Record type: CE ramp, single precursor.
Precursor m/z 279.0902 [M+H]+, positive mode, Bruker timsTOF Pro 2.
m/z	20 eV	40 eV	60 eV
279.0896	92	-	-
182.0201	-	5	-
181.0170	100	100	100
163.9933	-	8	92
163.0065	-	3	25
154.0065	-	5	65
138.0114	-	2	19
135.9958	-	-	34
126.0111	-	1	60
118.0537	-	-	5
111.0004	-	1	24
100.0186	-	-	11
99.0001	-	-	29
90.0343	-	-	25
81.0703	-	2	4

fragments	181.0170 C8H6ClN2O+, 163.0065 C8H4ClN2+
formula	C14H15ClN2O2
smiles	O=c1c2ccc(Cl)cc2ncn1CC1(O)CCCC1
